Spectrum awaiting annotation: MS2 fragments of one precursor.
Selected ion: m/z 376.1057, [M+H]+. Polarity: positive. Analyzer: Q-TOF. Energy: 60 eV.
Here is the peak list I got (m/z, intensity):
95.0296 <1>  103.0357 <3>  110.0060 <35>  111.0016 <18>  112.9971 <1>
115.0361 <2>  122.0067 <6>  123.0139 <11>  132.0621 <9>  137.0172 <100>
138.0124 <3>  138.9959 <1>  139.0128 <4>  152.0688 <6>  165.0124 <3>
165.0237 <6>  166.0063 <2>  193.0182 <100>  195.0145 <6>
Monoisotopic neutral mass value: 375.0977. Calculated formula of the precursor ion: C14H17F3N5O2S+. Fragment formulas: 193.0182 C7H5N4OS+; 152.0688 C6H9F3N+; 132.0621 C6H8F2N+. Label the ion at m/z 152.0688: C6H9F3N+. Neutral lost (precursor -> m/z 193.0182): C7H12F3NO. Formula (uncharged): C14H16F3N5O2S. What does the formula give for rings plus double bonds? 8. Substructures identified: methoxy; urea; piperidine; pyrazole; thiazole; trifluoromethyl. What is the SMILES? COC1(C(F)(F)F)CCN(C(=O)Nc2c[nH]nc2-c2nccs2)CC1. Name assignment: 4-methoxy-N-[3-(1,3-thiazol-2-yl)-1H-pyrazol-4-yl]-4-(trifluoromethyl)piperidine-1-carboxamide.
